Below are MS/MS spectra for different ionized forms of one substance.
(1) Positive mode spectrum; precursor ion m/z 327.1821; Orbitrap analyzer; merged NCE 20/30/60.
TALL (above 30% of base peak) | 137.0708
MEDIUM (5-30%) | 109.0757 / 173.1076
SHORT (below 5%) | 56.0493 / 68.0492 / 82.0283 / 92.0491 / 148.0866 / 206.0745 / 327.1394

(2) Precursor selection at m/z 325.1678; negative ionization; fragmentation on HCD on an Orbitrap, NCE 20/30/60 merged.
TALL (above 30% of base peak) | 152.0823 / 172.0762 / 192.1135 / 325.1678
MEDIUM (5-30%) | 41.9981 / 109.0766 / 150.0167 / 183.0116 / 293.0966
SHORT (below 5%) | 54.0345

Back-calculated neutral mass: 326.1748 from 327.1821 as [M+H]+; 326.1751 from 325.1678 as [M-H]-.
Which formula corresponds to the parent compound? C18H22N4O2. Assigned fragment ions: from the [M-H]- precursor, 192.1135 C10H14N3O-, 172.0762 C11H10NO-, 152.0823 C7H10N3O-, 109.0766 C6H9N2-, 41.9981 CNO-. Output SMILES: CCc1nn(C)cc1C(=O)NC1CCC(=O)NC1c1ccccc1.
